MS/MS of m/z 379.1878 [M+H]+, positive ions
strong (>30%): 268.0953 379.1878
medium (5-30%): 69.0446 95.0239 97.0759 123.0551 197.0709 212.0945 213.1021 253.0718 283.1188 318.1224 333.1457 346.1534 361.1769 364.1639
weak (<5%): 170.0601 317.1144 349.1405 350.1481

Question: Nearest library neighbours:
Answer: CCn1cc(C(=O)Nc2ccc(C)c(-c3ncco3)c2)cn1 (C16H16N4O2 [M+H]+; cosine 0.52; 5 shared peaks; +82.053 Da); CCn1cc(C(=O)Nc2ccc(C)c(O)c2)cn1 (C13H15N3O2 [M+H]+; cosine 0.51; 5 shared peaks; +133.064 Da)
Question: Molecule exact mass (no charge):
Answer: 378.1804
Question: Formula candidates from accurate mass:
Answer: C20H22N6O2 (+0.3 ppm), C20H30N2OS2 (+1.5 ppm), C19H32ClFO2S (+2.6 ppm), C17H28F2N2O3S (+4.4 ppm), C10H29ClFN8O2P (-4.9 ppm); 40 CHNOPSFCl formulas within 5 ppm
Question: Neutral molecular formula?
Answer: C20H22N6O2
Question: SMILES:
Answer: CCn1nccc1C(=O)Nc1cc(-c2cc3c(OC)cccc3n2CC)[nH]n1
Question: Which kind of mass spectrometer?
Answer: Orbitrap ID-X, MSn scans merged into one pseudo-MS2
Question: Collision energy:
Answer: NCE 20/40/45/60 merged
